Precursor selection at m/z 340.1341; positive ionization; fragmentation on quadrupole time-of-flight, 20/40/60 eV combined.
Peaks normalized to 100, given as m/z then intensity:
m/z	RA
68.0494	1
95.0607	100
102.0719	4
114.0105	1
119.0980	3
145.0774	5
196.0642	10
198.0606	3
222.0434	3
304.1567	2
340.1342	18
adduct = [M+H]+
formula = C15H19ClFN5O
rdbe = 8
smiles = Cn1nccc1CN1CC(F)CC1CNC(=O)c1cc(Cl)c[nH]1
